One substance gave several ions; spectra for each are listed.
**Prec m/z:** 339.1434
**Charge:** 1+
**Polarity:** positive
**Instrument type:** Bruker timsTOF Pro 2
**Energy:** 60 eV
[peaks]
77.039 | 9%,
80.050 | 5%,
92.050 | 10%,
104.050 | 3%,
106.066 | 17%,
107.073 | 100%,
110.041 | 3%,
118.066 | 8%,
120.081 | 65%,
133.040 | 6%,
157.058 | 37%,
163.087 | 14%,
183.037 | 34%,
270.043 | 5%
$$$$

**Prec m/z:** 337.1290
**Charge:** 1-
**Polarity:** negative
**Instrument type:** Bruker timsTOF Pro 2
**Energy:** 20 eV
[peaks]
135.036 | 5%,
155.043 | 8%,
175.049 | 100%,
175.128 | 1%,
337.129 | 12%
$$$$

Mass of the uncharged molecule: 338.1361 from 339.1434 as [M+H]+; 338.1363 from 337.1290 as [M-H]-.
Q: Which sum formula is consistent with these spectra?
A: C16H17F3N4O
Q: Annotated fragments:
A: from the [M-H]- precursor, 175.049 C7H6F3N2-, 155.043 C7H5F2N2-, 135.036 C7H4FN2-
Q: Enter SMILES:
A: Cc1cc(NC(=O)NCCc2cccnc2C)cnc1C(F)(F)F
